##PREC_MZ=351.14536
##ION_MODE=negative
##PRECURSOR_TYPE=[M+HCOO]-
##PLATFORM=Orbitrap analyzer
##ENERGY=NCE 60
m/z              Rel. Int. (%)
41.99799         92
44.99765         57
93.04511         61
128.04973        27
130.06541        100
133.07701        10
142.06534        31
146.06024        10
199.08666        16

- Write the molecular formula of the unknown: C18H18N4O
- Main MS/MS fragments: 199.08666 C12H11N2O-, 142.06534 C10H8N-, 130.06541 C9H8N-, 128.04973 C9H6N-, 93.04511 C5H5N2-, 41.99799 CNO-
- Index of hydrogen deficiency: 12
- Which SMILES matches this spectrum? O=C(Cc1c[nH]c2ccccc12)NC1CN(c2ccccn2)C1
